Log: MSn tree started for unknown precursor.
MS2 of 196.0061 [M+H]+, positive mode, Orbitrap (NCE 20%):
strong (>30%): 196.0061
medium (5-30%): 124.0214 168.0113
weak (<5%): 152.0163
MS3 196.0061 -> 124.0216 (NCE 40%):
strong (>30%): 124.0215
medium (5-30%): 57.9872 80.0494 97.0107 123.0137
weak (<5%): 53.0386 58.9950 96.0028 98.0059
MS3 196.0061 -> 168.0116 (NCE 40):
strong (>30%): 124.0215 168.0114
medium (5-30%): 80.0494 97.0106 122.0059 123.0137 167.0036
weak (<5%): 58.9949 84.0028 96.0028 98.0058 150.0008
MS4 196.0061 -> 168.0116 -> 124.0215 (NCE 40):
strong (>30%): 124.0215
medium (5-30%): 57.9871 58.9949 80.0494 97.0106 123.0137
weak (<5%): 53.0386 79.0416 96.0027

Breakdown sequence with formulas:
C8H6NO3S+ -(C2O3)-> C6H6NS+
C8H6NO3S+ -(CO)-> C7H6NO2S+ -(CO2)-> C6H6NS+
FORMULA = C8H5NO3S
SMILES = O=C(O)c1cnc(-c2ccoc2)s1
